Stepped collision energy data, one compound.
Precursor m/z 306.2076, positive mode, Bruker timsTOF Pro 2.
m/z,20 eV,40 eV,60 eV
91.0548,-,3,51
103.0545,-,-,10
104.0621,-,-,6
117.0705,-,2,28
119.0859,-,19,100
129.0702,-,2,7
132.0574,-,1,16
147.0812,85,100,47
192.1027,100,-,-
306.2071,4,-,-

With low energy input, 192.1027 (C11H14NO2+) is the prominent product ion; with high energy input, 119.0859 (C9H11+) is.
Adduct	[M+H]+
Formula	C18H27NO3
Smiles	Cc1ccc2c(c1)CCC(C(=O)NC(C)(C)C(C)(C)CO)O2
